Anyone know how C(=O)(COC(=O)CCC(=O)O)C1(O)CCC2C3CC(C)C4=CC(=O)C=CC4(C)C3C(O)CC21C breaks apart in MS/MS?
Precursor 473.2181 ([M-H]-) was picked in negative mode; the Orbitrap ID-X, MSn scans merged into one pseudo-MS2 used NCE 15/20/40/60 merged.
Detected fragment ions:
Intense (above 30% of base peak) at m/z 343.190.
Moderate (5-30%) at m/z 125.061	294.125	309.149	327.159	373.201.
Faint (below 5%) at m/z 135.082	159.045	186.068	201.092	341.174	473.217.
